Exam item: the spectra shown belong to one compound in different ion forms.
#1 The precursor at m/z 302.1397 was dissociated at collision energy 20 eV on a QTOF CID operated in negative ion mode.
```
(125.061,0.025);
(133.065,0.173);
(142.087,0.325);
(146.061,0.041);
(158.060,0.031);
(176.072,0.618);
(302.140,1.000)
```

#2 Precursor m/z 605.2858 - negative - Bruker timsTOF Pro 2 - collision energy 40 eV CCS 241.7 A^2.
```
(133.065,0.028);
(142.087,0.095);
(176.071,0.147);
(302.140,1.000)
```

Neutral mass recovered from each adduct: 303.1470 from 302.1397 as [M-H]-; 303.1465 from 605.2858 as [2M-H]-.
FORMULA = C17H21NO4
FRAGMENTS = from the [M-H]- precursor, 176.072 C10H10NO2-; 158.060 C10H8NO-; 146.061 C9H8NO-; 142.087 C7H12NO2-; 133.065 C9H9O-
SMILES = O=C(O)C(CNC(=O)C1COc2ccccc2C1)CC1CC1
